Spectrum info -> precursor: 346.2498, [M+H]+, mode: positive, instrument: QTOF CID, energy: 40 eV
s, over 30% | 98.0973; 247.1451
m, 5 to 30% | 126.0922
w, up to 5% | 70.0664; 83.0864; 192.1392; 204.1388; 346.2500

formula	C20H31N3O2
smiles	CCC1CCN(C(=O)NCc2ccc(OC3CCN(C)CC3)cc2)C1
name	3-ethyl-N-({4-[(1-methylpiperidin-4-yl)oxy]phenyl}methyl)pyrrolidine-1-carboxamide
